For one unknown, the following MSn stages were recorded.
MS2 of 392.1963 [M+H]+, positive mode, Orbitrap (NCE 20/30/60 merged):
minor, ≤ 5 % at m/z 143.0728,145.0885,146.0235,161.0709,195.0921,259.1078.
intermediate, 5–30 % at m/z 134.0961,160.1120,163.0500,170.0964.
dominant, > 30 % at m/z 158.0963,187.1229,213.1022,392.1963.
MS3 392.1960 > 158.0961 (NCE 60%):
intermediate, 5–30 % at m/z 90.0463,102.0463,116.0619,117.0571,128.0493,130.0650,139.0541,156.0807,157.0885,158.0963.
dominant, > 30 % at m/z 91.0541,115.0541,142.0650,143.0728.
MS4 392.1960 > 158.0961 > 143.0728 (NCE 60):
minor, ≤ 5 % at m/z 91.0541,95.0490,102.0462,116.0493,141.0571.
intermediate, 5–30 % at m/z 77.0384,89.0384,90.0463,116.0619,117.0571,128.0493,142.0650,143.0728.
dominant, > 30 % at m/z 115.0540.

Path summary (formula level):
C23H26N3O3+ -(C12H14N2O3)-> C11H12N+ -(CH3)-> C10H9N+
Formula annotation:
C23H25N3O3
Proposed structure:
N1(C(=O)Nc2ccc(CC(=O)OCC)cc2)CCc2cn(C)c3cccc(c23)C1
Which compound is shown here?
ETHYL 2-(4-{[(1-METHYL-1,3,4,6-TETRAHYDRO-5H-AZEPINO[5,4,3-CD]INDOL-5-YL)CARBONYL]AMINO}PHENYL)ACETATE
